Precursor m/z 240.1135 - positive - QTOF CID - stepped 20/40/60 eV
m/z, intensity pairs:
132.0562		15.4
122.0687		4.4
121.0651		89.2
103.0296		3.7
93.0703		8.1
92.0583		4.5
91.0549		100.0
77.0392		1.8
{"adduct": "[M+H]+", "neutral_mass": "239.1059", "candidate_formulas": "C14H13N3O (+1.5 ppm), C11H14FN3O2 (-3.3 ppm), C9H13F4N3 (+7.0 ppm); 9 CHNOPSFCl formulas within 10 ppm", "formula": "C14H13N3O", "precursor_ion": "C14H14N3O+", "fragments": "132.0562 C7H6N3+, 121.0651 C8H9O+, 103.0296 C6H3N2+, 93.0703 C7H9+, 91.0549 C7H7+", "name": "6-{[(2-methoxyphenyl)methyl]amino}pyridine-3-carbonitrile", "smiles": "COc1ccccc1CNc1ccc(C#N)cn1"}
